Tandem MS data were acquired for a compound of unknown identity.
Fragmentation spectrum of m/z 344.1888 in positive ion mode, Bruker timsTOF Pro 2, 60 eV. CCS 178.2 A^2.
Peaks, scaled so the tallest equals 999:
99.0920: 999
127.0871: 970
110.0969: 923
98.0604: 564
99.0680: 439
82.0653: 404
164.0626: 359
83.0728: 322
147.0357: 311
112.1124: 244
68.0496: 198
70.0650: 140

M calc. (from [M+H]+): 344.1888 - 1.0073 = 343.1815 Da
Accurate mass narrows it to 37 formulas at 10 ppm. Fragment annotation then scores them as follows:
C15H23F2N5O2 -1.3 ppm, 95%
C18H22FN5O +2.0 ppm, 100%
C16H27FN3O2P -2.8 ppm, 95%
Of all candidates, C18H22FN5O explains the product ions best (+2.0 ppm, RDBE 10).
Fragment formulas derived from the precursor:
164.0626 C8H7FN3+, loss of C10H16N2O
147.0357 C8H4FN2+, loss of C10H19N3O
127.0871 C6H11N2O+, loss of C12H12FN3
112.1124 C7H14N+, loss of C11H9FN4O
110.0969 C7H12N+, loss of C11H11FN4O
99.0920 C5H11N2+, loss of C13H12FN3O
98.0604 C5H8NO+, loss of C13H15FN4
83.0728 C5H9N+, loss of C13H14FN4O
82.0653 C5H8N+, loss of C13H15FN4O
Match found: C18H22FN5O / CN1CCC(N2CCC(Nc3ncnc4ccc(F)cc34)CC2)C1=O
